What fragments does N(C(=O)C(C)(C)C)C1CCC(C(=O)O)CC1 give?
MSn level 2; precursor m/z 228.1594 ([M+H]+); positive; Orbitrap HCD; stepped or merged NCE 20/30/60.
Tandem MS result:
mz 41.0385; ab 3
mz 43.0178; ab 3
mz 53.0384; ab 4
mz 55.0541; ab 5
mz 57.0697; ab 64
mz 67.0540; ab 2
mz 79.0540; ab 22
mz 81.0696; ab 96
mz 83.0853; ab 6
mz 84.0806; ab 12
mz 85.0646; ab 6
mz 102.0911; ab 83
mz 109.0646; ab 4
mz 126.0911; ab 84
mz 127.0751; ab 4
mz 182.1539; ab 17
mz 210.1490; ab 9
mz 228.1594; ab 100
